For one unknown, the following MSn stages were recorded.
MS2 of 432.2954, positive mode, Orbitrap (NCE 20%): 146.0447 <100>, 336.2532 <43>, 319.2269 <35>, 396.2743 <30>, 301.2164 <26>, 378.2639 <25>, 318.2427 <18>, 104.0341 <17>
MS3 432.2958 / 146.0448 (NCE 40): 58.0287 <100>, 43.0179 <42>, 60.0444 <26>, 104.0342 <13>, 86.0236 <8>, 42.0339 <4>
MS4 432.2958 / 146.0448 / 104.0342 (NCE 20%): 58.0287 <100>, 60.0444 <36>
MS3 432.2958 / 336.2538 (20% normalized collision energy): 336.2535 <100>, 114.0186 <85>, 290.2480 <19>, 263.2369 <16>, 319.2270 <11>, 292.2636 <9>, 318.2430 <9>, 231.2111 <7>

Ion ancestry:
C22H42NO7+, minus C17H34O3 gives C5H8NO4+, minus C2H2O gives C3H6NO3+
C22H42NO7+, minus C2H8O4 gives C20H34NO3+
adduct: [M+H]+
formula: C22H41NO7
smiles: C(N)(C(=O)O)C(O)C(OC(C)=O)C(O)C=CCCCCCCC(O)CCCCCC
name: Fumifungin
